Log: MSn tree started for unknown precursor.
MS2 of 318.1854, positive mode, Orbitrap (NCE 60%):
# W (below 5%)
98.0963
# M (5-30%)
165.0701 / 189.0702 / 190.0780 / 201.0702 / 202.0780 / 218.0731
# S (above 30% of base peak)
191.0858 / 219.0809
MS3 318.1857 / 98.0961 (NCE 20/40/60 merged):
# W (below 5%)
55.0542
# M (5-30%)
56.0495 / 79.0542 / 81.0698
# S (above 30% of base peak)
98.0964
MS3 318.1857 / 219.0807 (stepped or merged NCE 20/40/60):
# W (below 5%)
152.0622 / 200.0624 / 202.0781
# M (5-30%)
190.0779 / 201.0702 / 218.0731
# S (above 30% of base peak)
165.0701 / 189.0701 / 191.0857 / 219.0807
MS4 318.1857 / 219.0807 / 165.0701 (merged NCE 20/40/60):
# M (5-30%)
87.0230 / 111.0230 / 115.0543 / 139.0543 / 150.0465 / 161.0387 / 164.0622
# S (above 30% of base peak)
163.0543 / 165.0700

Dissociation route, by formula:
C22H24NO+, minus C16H12O gives C6H12N+
C22H24NO+, minus C6H13N gives C16H11O+, minus C3H2O gives C13H9+
Adduct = [M+H]+
Formula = C22H23NO
Smiles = O=C1C(=Cc2ccccc2)C(NC2CCCCC2)c2ccccc21
Name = (E/Z)-BCI
